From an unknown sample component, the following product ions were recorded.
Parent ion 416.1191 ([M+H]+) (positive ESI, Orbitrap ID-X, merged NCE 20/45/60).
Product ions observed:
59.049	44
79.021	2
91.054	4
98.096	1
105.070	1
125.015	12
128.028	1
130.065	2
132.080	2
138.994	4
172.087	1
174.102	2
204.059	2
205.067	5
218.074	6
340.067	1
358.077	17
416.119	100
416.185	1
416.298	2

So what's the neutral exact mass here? 415.1121. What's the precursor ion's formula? C21H23ClN3O2S+. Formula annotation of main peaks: 358.077 C18H17ClN3OS+, 218.074 C11H12N3S+, 205.067 C10H11N3S+, 138.994 C7H4ClO+, 125.015 C7H6Cl+, 91.054 C7H7+, 59.049 C3H7O+. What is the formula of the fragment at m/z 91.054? C7H7+. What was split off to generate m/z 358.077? C3H6O. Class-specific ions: 125.015 = chlorobenzyl; 91.054 = benzyl/tropylium. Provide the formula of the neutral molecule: C21H22ClN3O2S. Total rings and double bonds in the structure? 12. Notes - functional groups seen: ketone; methoxy; thioether; benzene ring; aryl chloride. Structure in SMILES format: COCCn1c(CCc2ccccc2)nnc1SCC(=O)c1ccc(Cl)cc1.
